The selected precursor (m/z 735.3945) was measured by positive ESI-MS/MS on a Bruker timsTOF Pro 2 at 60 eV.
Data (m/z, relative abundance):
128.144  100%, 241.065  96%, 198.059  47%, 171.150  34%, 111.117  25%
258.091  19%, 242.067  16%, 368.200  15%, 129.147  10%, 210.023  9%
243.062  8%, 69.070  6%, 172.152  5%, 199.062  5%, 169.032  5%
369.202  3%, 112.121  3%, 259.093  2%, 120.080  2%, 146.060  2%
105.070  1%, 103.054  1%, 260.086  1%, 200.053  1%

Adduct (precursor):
[2M+H]+
Exact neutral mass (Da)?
367.1930
State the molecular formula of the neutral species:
C18H29N3O3S
Unsaturation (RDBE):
6
Structure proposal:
CNS(=O)(=O)c1cccc(C(C)NC(=O)NC2CCC(C)(C)CC2)c1
